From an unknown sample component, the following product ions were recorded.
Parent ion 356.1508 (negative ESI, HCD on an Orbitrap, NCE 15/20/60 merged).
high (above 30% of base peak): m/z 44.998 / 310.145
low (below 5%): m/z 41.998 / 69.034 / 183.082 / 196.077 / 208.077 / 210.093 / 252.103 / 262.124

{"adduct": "[M+HCOO]-", "formula": "C19H21NO3", "smiles": "O=C(NCC1(O)CCOCC1)c1ccc(-c2ccccc2)cc1"}
